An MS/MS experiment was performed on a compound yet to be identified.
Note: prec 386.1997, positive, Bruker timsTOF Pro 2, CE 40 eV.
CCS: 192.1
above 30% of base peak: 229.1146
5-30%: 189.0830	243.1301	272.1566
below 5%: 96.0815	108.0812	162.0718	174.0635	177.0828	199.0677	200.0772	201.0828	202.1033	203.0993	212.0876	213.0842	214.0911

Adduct [M+H]+ -> M = 386.1997 - 1.0073 = 385.1924 Da
Formula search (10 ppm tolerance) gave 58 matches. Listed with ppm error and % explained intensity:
C21H28N3O2P +1.3 ppm, 95%
C20H24FN5O2 +2.6 ppm, 99%
C15H22F3N9 -6.8 ppm, 97%
Note: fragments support C20H24FN5O2 best. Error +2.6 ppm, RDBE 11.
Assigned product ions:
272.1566 C16H19FN3+, loss of C4H6N2O2
243.1301 C15H16FN2+, loss of C5H9N3O2
229.1146 C14H14FN2+, loss of C6H11N3O2
214.0911 C13H11FN2+, loss of C7H14N3O2
189.0830 C11H10FN2+, loss of C9H15N3O2
All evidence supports C20H24FN5O2 with the connectivity COCc1noc(CN2Cc3cnn(-c4ccccc4F)c3CC(C)(C)C2)n1.
